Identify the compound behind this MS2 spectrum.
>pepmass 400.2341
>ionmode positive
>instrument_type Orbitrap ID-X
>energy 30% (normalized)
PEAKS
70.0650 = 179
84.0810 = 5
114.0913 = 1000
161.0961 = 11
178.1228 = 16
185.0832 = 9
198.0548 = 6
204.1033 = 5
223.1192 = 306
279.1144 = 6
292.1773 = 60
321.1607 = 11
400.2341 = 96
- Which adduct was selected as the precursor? [M+H]+
- Which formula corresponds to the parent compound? C21H29N5O3
- Proposed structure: N1(CCn2cc(NC(=O)N3CCCC3c3ccc(OC)cc3)cn2)CCOCC1
